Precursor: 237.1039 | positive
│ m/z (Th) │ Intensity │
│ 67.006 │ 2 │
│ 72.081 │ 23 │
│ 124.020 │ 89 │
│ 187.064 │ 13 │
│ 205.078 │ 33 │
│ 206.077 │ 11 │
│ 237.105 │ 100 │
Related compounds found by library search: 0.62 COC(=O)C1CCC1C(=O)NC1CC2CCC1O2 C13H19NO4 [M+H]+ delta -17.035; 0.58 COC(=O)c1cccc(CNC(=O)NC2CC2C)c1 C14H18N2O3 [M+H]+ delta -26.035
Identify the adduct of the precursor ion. [M+H-H2O]+
Monoisotopic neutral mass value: 254.1067
Suggest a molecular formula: C12H15FN2O3
Name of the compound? [(2S,4S)-1-(3-fluoropyridine-4-carbonyl)-4-methoxypyrrolidin-2-yl]methanol
Output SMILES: COC1CC(CO)N(C(=O)c2ccncc2F)C1
Which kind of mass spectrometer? Bruker timsTOF Pro 2
CE: 20 eV
CCS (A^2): 150.8
